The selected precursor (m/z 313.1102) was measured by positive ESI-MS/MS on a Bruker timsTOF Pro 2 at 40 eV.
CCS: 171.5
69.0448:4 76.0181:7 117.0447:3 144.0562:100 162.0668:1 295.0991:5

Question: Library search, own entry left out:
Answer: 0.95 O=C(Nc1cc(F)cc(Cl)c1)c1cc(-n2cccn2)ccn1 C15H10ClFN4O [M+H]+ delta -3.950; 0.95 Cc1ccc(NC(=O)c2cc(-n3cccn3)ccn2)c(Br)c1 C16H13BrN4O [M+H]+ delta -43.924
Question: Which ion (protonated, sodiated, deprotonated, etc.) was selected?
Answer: [M+H]+
Question: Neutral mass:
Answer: 312.1023
Question: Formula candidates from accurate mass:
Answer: C16H13FN4O2 (+2.1 ppm), C15H17FO6 (+6.4 ppm), C7H16F4N4O5 (-8.8 ppm); 50 CHNOPSFCl formulas within 10 ppm
Question: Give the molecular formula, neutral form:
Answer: C16H13FN4O2
Question: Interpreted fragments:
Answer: 295.0991 C16H12FN4O+; 76.0181 C5H2N+; 69.0448 C3H5N2+
Question: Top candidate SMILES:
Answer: COc1ccc(F)c(NC(=O)c2cc(-n3cccn3)ccn2)c1
